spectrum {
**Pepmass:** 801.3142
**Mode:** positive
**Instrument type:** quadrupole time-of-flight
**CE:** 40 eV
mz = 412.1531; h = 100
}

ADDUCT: [2M+Na]+
NEUTRAL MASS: 389.1627
FORMULA: C24H23NO4
FRAGMENTS: 412.1531 C24H23NNaO4+
